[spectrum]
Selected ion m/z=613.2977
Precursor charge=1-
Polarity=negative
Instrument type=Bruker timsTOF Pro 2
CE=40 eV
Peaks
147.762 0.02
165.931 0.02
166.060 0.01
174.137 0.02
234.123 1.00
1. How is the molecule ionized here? [2M-H]-
2. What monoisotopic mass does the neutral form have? 307.1532
3. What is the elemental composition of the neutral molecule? C15H21N3O4
4. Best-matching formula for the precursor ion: C30H41N6O8-
5. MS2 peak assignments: 234.123 C12H16N3O2-
6. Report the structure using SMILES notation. Cc1ncc(C(=O)N(CCC(=O)O)CC2CCCO2)c(C)n1
